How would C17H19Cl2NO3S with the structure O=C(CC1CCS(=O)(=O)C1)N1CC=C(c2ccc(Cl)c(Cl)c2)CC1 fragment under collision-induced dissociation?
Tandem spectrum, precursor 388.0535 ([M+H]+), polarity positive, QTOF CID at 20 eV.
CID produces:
211.0078 | 100
388.0538 | 43
161.0267 | 40
190.0533 | 27
294.0451 | 7
176.0391 | 6
228.0348 | 4
178.0539 | 3
